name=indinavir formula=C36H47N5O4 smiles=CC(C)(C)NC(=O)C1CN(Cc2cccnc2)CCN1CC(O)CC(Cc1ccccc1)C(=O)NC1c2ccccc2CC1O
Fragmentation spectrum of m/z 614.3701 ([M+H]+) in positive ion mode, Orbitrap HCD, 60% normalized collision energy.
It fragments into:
m/z rel_int
56.049 2
68.049 5
91.054 2
92.049 6
94.065 4
97.076 100
98.083 5
106.065 2
121.076 4
123.091 5
129.069 3
133.064 12
145.064 3
157.064 4
174.091 3
174.103 3
175.075 7
176.118 3
192.101 3
272.152 2
